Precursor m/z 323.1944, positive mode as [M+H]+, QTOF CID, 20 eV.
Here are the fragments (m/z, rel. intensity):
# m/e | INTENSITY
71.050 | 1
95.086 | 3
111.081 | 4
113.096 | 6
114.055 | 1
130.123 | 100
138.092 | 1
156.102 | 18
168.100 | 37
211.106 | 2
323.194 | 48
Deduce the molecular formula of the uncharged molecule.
C15H25F3N2O2
Best-matching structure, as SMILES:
O=C(NCCC1CCCCO1)NC1CCC(C(F)(F)F)CC1
Compound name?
1-[2-(oxan-2-yl)ethyl]-3-[4-(trifluoromethyl)cyclohexyl]urea
